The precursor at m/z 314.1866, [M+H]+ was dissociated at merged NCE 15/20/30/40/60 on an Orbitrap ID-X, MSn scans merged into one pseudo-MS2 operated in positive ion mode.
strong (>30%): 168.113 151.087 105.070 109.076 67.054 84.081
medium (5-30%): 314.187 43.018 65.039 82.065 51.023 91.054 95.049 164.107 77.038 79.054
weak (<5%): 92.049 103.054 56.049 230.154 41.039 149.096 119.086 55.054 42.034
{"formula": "C18H23N3O2", "rdbe": "9", "smiles": "Cc1nc(C2(NC(=O)CC(C)c3ccccc3)CCCC2)no1"}
